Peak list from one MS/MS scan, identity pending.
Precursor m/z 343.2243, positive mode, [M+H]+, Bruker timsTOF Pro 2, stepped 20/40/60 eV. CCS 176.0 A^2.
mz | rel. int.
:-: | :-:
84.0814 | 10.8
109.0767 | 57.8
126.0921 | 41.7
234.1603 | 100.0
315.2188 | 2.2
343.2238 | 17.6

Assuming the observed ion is [M+H]+, M is 343.2243 - 1.0073 = 342.2170 Da.
Of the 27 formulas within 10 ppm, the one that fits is C18H26N6O (+0.6 ppm, RDBE 9).
Key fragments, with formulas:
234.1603 C13H20N3O+, loss of C5H7N3
126.0921 C7H12NO+, loss of C11H15N5
109.0767 C6H9N2+, loss of C12H18N4O
84.0814 C5H10N+, loss of C13H17N5O
Candidate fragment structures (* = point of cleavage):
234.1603 *CC1CCCN1C(=O)CCc1c(C)n[nH]c1C
109.0767 *Cc1c(C)n[nH]c1C
84.0814 *CC1CCCN1*
Correct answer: Cc1n[nH]c(C)c1CCC(=O)N1CCCC1Cn1cc(C2CC2)nn1 with formula C18H26N6O
